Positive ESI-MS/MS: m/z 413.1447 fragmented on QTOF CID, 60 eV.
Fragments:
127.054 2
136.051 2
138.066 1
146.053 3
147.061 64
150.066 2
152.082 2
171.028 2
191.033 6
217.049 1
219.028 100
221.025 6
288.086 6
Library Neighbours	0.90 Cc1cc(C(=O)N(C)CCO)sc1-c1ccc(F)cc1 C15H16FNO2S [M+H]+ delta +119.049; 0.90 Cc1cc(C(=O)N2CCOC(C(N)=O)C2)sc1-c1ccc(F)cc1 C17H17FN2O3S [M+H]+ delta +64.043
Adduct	[M+H]+
Neutral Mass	412.1369
Candidate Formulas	C21H21FN4O2S (+1.2 ppm), C16H30ClN2O4PS (+5.3 ppm), C15H29ClF4N2S2 (-5.5 ppm); 189 CHNOPSFCl formulas within 10 ppm
Formula	C21H21FN4O2S
Smiles	COc1cc(N2CCN(C(=O)c3cc(C)c(-c4ccc(F)cc4)s3)CC2)ncn1
Name	4-{4-[5-(4-fluorophenyl)-4-methylthiophene-2-carbonyl]piperazin-1-yl}-6-methoxypyrimidine
